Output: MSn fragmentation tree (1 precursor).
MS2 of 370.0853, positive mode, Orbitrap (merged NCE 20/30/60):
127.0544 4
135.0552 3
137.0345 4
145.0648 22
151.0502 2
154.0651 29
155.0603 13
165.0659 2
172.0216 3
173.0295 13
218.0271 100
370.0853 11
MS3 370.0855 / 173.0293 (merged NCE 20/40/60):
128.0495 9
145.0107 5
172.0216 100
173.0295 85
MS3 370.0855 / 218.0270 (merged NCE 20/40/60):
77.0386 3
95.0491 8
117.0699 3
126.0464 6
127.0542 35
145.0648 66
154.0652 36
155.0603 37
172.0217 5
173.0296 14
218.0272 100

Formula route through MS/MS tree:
C18H16N3O4S+, minus C8H9N2O4 gives C10H7NS+
C18H16N3O4S+, minus C7H8N2O2 gives C11H8NO2S+
In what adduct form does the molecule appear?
[M+H]+
Candidate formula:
C18H15N3O4S
Assigned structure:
COc1ncccc1NC(=O)CN1c2cccc3cccc(c23)S1(=O)=O
